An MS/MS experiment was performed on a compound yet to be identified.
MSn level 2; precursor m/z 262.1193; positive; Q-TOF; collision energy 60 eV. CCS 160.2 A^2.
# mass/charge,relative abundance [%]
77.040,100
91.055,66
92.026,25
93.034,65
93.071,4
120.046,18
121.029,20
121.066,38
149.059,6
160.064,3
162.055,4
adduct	[M+H]+
formula	C13H15N3O3
name	3-ethoxy-N-(4-ethyl-1,2,5-oxadiazol-3-yl)benzamide
smiles	CCOc1cccc(C(=O)Nc2nonc2CC)c1
